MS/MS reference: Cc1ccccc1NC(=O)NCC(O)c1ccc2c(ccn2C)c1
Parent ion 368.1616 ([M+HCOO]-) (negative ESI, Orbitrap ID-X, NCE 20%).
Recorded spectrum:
41.9980|83; 44.9976|999; 106.0653|34; 215.0809|850; 322.1539|39
